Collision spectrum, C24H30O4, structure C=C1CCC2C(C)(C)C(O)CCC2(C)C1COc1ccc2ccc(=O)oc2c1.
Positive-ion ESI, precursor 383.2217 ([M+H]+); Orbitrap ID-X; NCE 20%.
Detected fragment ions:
```
95.0851 <14> C7H11+
109.1006 <12> C8H13+
133.1012 <12> C10H13+
147.1167 <38> C11H15+
161.1321 <15> C12H17+
163.0388 <76> C9H7O3+
203.1793 <100> C15H23+
365.2104 <14> C24H29O3+
383.2223 <61> C24H31O4+
```
